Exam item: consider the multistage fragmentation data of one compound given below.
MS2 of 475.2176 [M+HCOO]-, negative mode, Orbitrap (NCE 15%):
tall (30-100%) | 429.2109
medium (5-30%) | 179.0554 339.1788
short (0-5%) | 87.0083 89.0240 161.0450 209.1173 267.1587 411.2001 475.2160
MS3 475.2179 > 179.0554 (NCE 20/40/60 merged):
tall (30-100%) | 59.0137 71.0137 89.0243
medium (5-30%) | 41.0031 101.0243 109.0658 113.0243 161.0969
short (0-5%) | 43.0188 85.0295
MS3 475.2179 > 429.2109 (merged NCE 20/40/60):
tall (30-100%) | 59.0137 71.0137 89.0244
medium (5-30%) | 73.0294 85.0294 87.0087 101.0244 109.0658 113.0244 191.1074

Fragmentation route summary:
C22H35O11- -(C16H24O5)-> C6H11O6-
C22H35O11- -(CH2O2)-> C21H33O9-
Q: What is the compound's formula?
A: C21H34O9
Q: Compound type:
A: Lipids and lipid-like molecules > Prenol lipids > Terpene glycosides
Q: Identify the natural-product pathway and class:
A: Terpenoids > Sesquiterpenoids
Q: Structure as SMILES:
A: O(C1OC(CO)C(O)C(O)C1O)C1CC(C)C2CC(=O)C(C)=C2CC1(O)C(C)(C)O
